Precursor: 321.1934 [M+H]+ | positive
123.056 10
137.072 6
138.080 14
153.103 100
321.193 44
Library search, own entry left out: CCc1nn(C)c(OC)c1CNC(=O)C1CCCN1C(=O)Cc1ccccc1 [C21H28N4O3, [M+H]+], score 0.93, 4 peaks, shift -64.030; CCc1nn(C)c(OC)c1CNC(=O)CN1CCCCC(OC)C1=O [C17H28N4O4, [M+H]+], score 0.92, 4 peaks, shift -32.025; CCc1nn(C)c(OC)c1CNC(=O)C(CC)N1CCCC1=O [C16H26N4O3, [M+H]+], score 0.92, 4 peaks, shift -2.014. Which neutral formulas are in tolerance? C14H29N2O4P (-1.2 ppm), C14H21FN8 (-3.7 ppm), C16H24N4O3 (+4.0 ppm); 20 CHNOPSFCl formulas within 10 ppm. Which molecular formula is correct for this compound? C16H24N4O3. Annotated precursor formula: C16H25N4O3+. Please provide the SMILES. CCc1nn(C)c(OC)c1CN1C(=O)C2CCCCCN2C1=O. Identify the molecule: 2-[(3-ethyl-5-methoxy-1-methyl-1H-pyrazol-4-yl)methyl]-octahydro-1H-imidazo[1,5-a]azepine-1,3-dione. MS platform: Bruker timsTOF Pro 2. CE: stepped 20/40/60 eV.
